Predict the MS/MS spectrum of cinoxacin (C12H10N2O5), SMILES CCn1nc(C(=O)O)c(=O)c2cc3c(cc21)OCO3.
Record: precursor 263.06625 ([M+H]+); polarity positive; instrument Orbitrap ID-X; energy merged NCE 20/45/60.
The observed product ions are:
Ion m/z & Relative intensity & ion \\
78.03384 & 4 &  \\
104.04950 & 2 &  \\
105.04478 & 6 &  \\
106.02878 & 4 &  \\
131.02411 & 6 &  \\
131.06044 & 4 &  \\
132.04445 & 3 &  \\
133.02847 & 6 &  \\
133.03983 & 2 &  \\
134.02372 & 11 &  \\
161.03473 & 38 & C8H5N2O2+ \\
189.02972 & 48 & C9H5N2O3+ \\
207.04043 & 32 & C9H7N2O4+ \\
217.06123 & 42 & C11H9N2O3+ \\
235.07190 & 19 & C11H11N2O4+ \\
263.06698 & 100 & C12H11N2O5+ \\
